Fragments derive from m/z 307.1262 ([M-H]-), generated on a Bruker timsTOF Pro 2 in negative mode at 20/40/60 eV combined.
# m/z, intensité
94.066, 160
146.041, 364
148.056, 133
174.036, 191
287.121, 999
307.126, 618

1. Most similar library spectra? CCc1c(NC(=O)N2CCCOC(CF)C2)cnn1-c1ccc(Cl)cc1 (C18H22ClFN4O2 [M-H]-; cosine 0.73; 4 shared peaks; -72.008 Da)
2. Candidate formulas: C16H18F2N2O2 (-0.5 ppm), C14H23F2O3P (-5.9 ppm), C9H21N6O4P (-8.8 ppm); 35 CHNOPSFCl formulas within 10 ppm
3. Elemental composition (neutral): C16H18F2N2O2
4. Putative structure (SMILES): O=C(Cc1c[nH]c2cc(F)ccc12)N1CCCC(F)(CO)C1
5. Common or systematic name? 2-(6-fluoro-1H-indol-3-yl)-1-[3-fluoro-3-(hydroxymethyl)piperidin-1-yl]ethan-1-one
